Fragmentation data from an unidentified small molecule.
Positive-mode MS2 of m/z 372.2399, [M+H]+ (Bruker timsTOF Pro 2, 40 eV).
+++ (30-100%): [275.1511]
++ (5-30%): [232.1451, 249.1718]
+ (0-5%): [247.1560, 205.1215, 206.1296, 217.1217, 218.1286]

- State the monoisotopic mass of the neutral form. 371.2321
- Assign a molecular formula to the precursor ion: C20H30N5O2+
- What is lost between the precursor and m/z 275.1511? C6H11N
- What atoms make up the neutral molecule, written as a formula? C20H29N5O2
- Structure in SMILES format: c1cnc(C2CCN(C(=O)NC3CC=CCC3)CC2)nc1N1CCOCC1
